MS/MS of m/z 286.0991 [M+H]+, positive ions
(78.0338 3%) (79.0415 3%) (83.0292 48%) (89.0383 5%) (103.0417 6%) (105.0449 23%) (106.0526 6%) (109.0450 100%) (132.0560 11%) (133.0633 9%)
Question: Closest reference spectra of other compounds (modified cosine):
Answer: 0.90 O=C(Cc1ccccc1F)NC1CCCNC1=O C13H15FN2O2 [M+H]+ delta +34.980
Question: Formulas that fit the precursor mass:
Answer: C15H12FN3O2 (+1.6 ppm), C10H21ClNO4P (+7.5 ppm), C10H15N5O3S (+7.9 ppm), C8H17F2N5S2 (+8.7 ppm); 30 CHNOPSFCl formulas within 10 ppm
Question: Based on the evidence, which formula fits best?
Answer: C15H12FN3O2
Question: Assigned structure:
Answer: C(=O)(O)c1n[nH]c2ccc(NCc3cccc(F)c3)cc12
Question: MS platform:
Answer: Bruker timsTOF Pro 2
Question: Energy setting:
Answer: 60 eV
Question: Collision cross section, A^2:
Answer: 168.8
